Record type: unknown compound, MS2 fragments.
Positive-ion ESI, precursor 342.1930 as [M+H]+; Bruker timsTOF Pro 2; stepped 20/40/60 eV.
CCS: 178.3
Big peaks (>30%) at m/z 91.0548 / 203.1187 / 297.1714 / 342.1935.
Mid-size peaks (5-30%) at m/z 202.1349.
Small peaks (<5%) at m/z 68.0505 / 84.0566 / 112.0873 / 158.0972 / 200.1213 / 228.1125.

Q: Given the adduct [M+H]+, what is the neutral mass? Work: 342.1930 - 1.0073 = 341.1857 Da.
Entry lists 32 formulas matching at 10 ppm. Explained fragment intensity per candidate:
C18H23N5O2 +1.6 ppm, 100%
C15H24FN5O3 -1.7 ppm, 99%
C16H28N3O3P -3.2 ppm, 99%
C16H22F3N5 +8.8 ppm, 79%
Rather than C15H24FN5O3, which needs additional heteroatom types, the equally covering C18H23N5O2 is selected (+1.6 ppm, RDBE 10).
The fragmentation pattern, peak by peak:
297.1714 C17H21N4O+, loss of formamide (or NH3 + CO) (CH3NO)
203.1187 C12H15N2O+, loss of C6H9N3O
202.1349 C12H16N3+, loss of C6H8N2O2
158.0972 C11H12N+, loss of C7H12N4O2
112.0873 C5H10N3+, loss of C13H14N2O2
91.0548 C7H7+, loss of C11H17N5O2; benzyl/tropylium
Bond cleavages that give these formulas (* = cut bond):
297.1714 *C1CCC(C(=O)Nc2ccnn2CC)N1Cc1ccccc1
203.1187 *C1CCC(C(N)=O)N1Cc1ccccc1
158.0972 *C1CCC(*)N1Cc1ccccc1
112.0873 *Nc1ccnn1CC
The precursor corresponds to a C18H23N5O2 species with structure CCn1nccc1NC(=O)C1CCC(C(N)=O)N1Cc1ccccc1.
